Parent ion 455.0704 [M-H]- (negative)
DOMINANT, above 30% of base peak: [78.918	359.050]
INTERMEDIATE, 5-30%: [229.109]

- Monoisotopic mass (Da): 456.0773
- Molecular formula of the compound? C19H20BrF3N4O
- What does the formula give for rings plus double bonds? 10
- Structure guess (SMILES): c1c(C(=O)N2CCCCC2)nn2c1NC(c1ccc(Br)cc1)CC2C(F)(F)F
- Which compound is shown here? 5-(4-bromophenyl)-2-(1-piperidinylcarbonyl)-7-(trifluoromethyl)-4,5,6,7-tetrahydropyrazolo[1,5-a]pyrimidine
- Which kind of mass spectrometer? Orbitrap ID-X
- Collision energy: 60% (normalized)
